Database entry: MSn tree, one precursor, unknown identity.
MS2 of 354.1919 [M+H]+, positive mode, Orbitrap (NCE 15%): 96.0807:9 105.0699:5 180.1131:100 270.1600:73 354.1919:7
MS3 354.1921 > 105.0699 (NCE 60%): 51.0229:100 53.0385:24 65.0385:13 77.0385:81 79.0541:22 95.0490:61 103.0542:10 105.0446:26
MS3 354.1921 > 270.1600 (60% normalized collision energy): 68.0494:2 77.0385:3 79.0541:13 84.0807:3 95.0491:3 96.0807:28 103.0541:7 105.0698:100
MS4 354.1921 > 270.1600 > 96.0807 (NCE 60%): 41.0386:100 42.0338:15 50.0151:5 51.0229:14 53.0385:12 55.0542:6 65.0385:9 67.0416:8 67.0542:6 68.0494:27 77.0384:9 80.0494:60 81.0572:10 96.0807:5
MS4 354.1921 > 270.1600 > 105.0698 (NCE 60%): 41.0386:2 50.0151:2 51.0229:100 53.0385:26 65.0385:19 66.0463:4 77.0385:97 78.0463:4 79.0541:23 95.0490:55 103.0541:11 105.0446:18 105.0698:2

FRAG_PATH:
C19H24N5O2+ -(C11H15N5O2)-> C8H9+
C19H24N5O2+ -(C3H4N2O)-> C16H20N3O+ -(C10H10N2O)-> C6H10N+
C19H24N5O2+ -(C3H4N2O)-> C16H20N3O+ -(C8H11N3O)-> C8H9+
Formula:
C19H23N5O2
Substance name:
3-methyl-5-(1-{[3-(4-methylbenzyl)-1,2,4-oxadiazol-5-yl]methyl}-2-piperidyl)-1,2,4-oxadiazole
Resolved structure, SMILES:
Cc1ccc(Cc2noc(CN3CCCCC3c3nc(C)no3)n2)cc1
